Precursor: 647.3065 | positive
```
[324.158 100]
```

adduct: [2M+H]+
formula: C16H17N7O
precursor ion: C32H35N14O2+
fragments: 324.158 C16H18N7O+
instrument: Bruker timsTOF Pro 2
collision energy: 20 eV
ccs: 243.2
